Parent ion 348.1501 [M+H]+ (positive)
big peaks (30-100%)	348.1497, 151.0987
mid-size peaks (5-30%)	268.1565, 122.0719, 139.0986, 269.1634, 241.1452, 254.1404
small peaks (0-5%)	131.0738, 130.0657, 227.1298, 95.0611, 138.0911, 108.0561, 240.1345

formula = C16H21N5O2S
precursor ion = C16H22N5O2S+
fragments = 268.1565 C15H18N5+; 151.0987 C7H11N4+; 122.0719 C6H8N3+
rdbe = 9
smiles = c12ccccc1CN(c1ccnc(N(C)C)n1)CCN2S(C)(=O)=O
instrument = Bruker timsTOF Pro 2
collision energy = 20/40/60 eV combined
ccs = 172.9
